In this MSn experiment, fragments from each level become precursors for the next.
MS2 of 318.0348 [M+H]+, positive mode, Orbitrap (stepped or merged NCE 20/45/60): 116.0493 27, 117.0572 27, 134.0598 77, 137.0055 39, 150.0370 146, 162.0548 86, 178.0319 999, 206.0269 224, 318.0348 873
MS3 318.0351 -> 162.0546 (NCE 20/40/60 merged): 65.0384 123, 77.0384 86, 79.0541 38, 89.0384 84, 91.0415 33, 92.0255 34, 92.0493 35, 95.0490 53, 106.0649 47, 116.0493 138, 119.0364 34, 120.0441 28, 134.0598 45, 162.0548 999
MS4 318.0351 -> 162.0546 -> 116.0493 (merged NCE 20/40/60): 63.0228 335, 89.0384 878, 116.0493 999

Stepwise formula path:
C16H13ClNO2S+ -(C7H5ClS)-> C9H8NO2+ -(CH2O2)-> C8H6N+
{"formula": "C16H12ClNO2S", "smiles": "Cn1c(=O)c(Sc2ccc(Cl)cc2)c(O)c2ccccc21"}
